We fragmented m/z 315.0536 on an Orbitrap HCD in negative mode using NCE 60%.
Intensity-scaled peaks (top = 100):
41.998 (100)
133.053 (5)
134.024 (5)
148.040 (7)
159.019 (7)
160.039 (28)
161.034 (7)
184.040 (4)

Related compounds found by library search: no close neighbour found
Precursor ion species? [M-H]-
Which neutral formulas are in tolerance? C16H13ClN2O3 (-1.9 ppm), C9H13ClN8OS (-4.0 ppm), C10H16F3N2O2PS (-4.3 ppm); 37 CHNOPSFCl formulas within 5 ppm
Molecular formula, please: C16H13ClN2O3
What's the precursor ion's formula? C16H12ClN2O3-
Major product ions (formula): 41.998 CNO-
Any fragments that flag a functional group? 41.998 = cyanate
SMILES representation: O=C(Nc1ccc2c(c1)C(=O)NCCO2)c1cccc(Cl)c1
